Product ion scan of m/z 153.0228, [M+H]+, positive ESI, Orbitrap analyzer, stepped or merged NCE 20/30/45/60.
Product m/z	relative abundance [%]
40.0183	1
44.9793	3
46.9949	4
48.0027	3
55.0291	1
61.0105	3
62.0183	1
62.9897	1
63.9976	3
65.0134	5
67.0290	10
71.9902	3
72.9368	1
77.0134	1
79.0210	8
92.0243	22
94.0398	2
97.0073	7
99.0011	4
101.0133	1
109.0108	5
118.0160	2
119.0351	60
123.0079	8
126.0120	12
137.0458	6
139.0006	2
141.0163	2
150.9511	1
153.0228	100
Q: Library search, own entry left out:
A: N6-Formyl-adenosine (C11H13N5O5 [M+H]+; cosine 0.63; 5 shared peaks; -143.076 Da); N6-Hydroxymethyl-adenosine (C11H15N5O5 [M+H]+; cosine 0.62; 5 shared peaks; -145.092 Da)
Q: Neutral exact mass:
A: 152.0157
Q: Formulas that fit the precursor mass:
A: C5H4N4S (-0.9 ppm), C4H6ClFN2O (+1.7 ppm), C3H6FN2O2P (+2.8 ppm), C6H10Cl2 (-2.8 ppm)
Q: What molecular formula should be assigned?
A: C5H4N4S
Q: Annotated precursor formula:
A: C5H5N4S+
Q: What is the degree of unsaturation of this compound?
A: 6
Q: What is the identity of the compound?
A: mercaptopurine
Q: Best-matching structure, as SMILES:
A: Sc1ncnc2nc[nH]c12
